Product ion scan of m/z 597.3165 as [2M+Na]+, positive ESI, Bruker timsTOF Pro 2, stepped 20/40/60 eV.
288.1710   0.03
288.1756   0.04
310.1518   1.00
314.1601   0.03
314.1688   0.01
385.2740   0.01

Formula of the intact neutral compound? C16H21N3O2. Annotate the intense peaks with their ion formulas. 310.1518 C16H21N3NaO2+.
